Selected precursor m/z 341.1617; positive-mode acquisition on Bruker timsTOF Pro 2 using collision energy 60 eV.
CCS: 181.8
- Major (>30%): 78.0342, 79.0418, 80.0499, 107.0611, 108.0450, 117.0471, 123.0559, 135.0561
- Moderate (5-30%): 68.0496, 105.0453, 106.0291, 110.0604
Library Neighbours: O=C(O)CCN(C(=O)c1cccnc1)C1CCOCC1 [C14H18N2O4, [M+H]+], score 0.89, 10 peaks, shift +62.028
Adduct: [M+H]+
Formula: C18H20N4O3
Fragments: 135.0561 C7H7N2O+, 123.0559 C6H7N2O+, 117.0471 C7H5N2+, 108.0450 C6H6NO+, 107.0611 C6H7N2+, 80.0499 C5H6N+, 79.0418 C5H5N+, 78.0342 C5H4N+
Rdbe: 11
Groups: amide, pyridine
Name: N,N-bis[(3,5-dimethyl-1,2-oxazol-4-yl)methyl]pyridine-3-carboxamide
Smiles: Cc1noc(C)c1CN(Cc1c(C)noc1C)C(=O)c1cccnc1
